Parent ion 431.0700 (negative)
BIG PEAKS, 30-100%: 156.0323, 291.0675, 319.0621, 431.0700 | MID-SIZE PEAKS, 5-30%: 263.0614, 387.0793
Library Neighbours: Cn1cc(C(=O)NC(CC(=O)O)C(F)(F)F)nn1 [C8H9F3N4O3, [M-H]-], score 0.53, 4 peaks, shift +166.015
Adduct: [M-H]-
Formula: C23H14ClFN4O2
Smiles: O=C(Cn1c(=O)n2nc(-c3cccc(F)c3)nc2c2ccccc21)c1cccc(Cl)c1
Instrument: Orbitrap ID-X, MSn scans merged into one pseudo-MS2
Collision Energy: NCE 20/30/40/60 merged
